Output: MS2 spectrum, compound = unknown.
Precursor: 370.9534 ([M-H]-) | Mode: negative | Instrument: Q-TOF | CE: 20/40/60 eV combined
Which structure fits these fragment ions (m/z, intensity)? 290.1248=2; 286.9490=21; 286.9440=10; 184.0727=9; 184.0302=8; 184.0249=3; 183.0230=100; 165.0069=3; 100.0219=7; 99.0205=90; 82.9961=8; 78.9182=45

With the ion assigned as [M-H]-, the free molecule has mass 370.9534 + 1.0073 = 371.9607.
Elemental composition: C13H13BrN2O2S2, +1.3 ppm, RDBE 8.
The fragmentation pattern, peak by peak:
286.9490 C9H8BrN2O2S-, loss of C4H4S
183.0230 C7H7N2O2S-, loss of C6H5BrS
99.0205 C3H3N2O2-, loss of C10H9BrS2
82.9961 C4H3S-, loss of C9H9BrN2O2S
78.9182 Br-, loss of C13H12N2O2S2; bromide
Assign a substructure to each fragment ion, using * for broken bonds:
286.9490 *C(=O)NCC(=O)NCCc1ccc(Br)s1
183.0230 *NC(=O)CNC(=O)c1cccs1
99.0205 *NC(=O)CNC(*)=O
82.9961 *c1cccs1
Identified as O=C(CNC(=O)c1cccs1)NCCc1ccc(Br)s1 (molecular formula C13H13BrN2O2S2).
